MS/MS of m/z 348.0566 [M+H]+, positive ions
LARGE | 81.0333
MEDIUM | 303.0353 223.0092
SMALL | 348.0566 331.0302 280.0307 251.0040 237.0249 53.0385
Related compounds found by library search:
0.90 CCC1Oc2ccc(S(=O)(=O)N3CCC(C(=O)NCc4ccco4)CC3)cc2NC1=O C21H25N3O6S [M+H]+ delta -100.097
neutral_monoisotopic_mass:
347.0495
Possible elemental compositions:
C16H14ClN3O2S (-0.6 ppm), C8H18ClN5O4S2 (+1.3 ppm), C12H13NO11 (+1.3 ppm), C11H17ClF2NO5P (-2.2 ppm), C24H10ClN (-2.5 ppm); 53 CHNOPSFCl formulas within 5 ppm
Chemical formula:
C16H14ClN3O2S
Please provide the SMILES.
O=C(Cc1csc(Nc2cccc(Cl)c2)n1)NCc1ccco1
Which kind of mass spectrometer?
Orbitrap ID-X
Energy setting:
NCE 30
